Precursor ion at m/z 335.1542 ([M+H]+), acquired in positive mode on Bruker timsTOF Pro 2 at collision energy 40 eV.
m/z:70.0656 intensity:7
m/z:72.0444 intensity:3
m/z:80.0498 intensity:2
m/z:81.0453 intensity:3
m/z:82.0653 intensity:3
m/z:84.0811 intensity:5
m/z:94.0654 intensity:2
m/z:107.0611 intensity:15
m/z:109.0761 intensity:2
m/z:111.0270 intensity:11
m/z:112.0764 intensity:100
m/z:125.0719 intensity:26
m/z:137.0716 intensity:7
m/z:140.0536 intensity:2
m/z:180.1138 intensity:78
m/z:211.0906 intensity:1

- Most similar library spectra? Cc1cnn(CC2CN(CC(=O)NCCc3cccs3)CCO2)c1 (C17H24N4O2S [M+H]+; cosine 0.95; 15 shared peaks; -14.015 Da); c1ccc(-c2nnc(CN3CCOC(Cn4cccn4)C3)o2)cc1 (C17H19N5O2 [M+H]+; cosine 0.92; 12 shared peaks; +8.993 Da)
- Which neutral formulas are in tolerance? C16H22N4O2S (+1.7 ppm), C8H21ClF2N8O2 (+7.5 ppm), C12H24F2O8 (+9.0 ppm); 55 CHNOPSFCl formulas within 10 ppm
- So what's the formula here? C16H22N4O2S
- Substructure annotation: amide; tertiary amine; morpholine; thiophene; pyrazole
- Give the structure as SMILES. O=C(CN1CCOC(Cn2cccn2)C1)NCCc1cccs1
